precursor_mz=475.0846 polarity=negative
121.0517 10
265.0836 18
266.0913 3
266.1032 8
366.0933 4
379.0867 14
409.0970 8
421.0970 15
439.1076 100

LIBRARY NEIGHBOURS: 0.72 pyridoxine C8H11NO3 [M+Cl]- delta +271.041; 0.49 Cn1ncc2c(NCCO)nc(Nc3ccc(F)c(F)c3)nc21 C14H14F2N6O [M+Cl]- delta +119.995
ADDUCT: [M+Cl]-
CANDIDATE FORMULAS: C21H26ClO6P (-0.8 ppm), C14H14F6N8O2 (+1.8 ppm), C21H18ClFN6O2 (-2.7 ppm), C22H21N2O6P (+3.4 ppm), C21H17FN4O6 (+4.5 ppm); 147 CHNOPSFCl formulas within 5 ppm
FORMULA: C21H18ClFN6O2
FRAGMENTS: 439.1076 C21H17ClFN6O2-; 421.0970 C21H15ClFN6O-; 409.0970 C20H15ClFN6O-; 266.1032 C14H12N5O-; 265.0836 C13H9N6O-
NEUTRAL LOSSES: ClH (hydrogen chloride) to 439.1076
CLASS: Pyrimidines and pyrimidine derivatives
SMILES: Cn1nccc1Nc1nccc(-c2ccn(C(CO)c3ccc(Cl)c(F)c3)c(=O)c2)n1
NAME: Ravoxertinib
INSTRUMENT: Orbitrap ID-X, MSn scans merged into one pseudo-MS2
COLLISION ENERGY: NCE 15/20/40/60 merged
